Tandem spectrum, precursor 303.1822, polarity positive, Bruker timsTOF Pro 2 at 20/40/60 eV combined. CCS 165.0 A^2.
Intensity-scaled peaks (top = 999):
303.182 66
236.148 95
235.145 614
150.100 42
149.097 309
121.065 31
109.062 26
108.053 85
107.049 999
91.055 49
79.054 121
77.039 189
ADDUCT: [M+H]+
FORMULA: C16H22N4O2
SMILES: CC(C)Oc1ccccc1CNC(=O)NCCn1ccnc1
